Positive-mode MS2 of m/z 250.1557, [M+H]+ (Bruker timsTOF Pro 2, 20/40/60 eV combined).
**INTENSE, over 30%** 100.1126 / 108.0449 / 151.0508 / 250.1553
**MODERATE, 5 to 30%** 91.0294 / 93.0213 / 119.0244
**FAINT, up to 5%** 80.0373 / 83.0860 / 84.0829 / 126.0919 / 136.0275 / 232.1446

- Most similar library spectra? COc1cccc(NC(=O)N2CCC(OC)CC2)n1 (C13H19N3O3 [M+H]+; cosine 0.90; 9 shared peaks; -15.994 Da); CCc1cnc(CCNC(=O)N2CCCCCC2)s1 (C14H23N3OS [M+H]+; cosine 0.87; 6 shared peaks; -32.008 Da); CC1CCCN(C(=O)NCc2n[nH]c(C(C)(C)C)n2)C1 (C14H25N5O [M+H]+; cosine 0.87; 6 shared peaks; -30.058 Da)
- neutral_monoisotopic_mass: 249.1477
- Which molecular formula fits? C13H19N3O2
- Report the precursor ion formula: C13H20N3O2+
- Which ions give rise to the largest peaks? 151.0508 C7H7N2O2+; 108.0449 C6H6NO+; 100.1126 C6H14N+
- Annotation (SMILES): COc1cccc(NC(=O)N2CCC(C)CC2)n1
- Proposed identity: N-(6-methoxypyridin-2-yl)-4-methylpiperidine-1-carboxamide
